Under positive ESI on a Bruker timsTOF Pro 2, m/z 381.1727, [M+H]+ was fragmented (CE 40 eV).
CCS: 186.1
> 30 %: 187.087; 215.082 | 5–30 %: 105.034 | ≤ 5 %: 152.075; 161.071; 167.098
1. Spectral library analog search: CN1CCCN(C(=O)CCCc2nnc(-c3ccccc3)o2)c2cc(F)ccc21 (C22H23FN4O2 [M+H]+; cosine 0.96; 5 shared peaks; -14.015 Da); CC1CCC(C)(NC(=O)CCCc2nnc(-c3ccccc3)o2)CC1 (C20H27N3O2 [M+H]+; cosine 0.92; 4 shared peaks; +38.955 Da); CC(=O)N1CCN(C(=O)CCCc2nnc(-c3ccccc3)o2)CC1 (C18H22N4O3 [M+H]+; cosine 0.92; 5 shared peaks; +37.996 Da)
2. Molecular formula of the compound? C21H21FN4O2
3. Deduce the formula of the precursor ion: C21H22FN4O2+
4. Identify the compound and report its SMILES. CN1CCN(C(=O)CCCc2nnc(-c3ccccc3)o2)c2cc(F)ccc21
